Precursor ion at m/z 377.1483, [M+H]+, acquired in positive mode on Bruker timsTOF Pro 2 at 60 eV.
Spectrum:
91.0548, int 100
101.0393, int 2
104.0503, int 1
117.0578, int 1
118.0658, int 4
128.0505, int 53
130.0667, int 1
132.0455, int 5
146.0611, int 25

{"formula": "C20H19F3N2O2", "smiles": "O=C1Nc2ccccc2C1CC(=O)N(CCC(F)(F)F)Cc1ccccc1"}
